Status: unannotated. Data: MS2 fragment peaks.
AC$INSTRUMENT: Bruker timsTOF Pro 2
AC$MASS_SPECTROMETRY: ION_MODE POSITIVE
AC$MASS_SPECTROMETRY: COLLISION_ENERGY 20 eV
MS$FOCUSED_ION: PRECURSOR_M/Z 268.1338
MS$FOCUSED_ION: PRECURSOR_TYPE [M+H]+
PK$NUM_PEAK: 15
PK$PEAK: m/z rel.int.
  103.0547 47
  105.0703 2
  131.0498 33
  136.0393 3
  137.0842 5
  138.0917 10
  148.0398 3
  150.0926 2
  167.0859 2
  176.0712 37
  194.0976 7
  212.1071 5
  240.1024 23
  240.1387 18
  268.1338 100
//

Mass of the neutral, [M+H]+ basis: 268.1338 - 1.0073 = 267.1265 Da
There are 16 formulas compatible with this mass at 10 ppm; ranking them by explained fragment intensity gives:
C17H17NO2 +2.2 ppm, 100%
C7H15F2N7O2 +3.7 ppm, 98%
C14H18FNO3 -2.1 ppm, 93%
C10H14FN7O +8.0 ppm, 80%
C12H18ClN5 +5.4 ppm, 79%
C17H17NO2 is favoured by the fragmentation data (+2.2 ppm; RDBE 10).
Identify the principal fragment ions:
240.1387 C16H18NO+, loss of carbon monoxide (CO)
240.1024 C15H14NO2+, loss of ethylene (C2H4)
212.1071 C14H14NO+, loss of C3H4O
194.0976 C14H12N+, loss of C3H6O2
176.0712 C10H10NO2+, loss of C7H8
138.0917 C8H12NO+, loss of C9H6O
137.0842 C8H11NO+, loss of C9H7O
131.0498 C9H7O+, loss of C8H11NO
103.0547 C8H7+, loss of C9H11NO2
Putative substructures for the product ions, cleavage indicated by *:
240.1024 *Oc1ccccc1NC(=O)C1Cc2ccccc21
176.0712 *C(*)C(=O)Nc1ccccc1OCC
138.0917 *Nc1ccccc1OCC
137.0842 *Nc1ccccc1OCC
Final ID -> CCOc1ccccc1NC(=O)C1Cc2ccccc21 | C17H17NO2
Some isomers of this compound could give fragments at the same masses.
